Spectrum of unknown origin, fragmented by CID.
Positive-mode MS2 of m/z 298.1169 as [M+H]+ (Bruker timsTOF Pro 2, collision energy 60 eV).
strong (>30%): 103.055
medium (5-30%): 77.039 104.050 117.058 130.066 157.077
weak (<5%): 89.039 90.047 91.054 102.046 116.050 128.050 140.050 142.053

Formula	C14H14F3N3O
Smiles	c1[nH]c(CN(C)C(=O)CC(F)(F)F)nc1-c1ccccc1
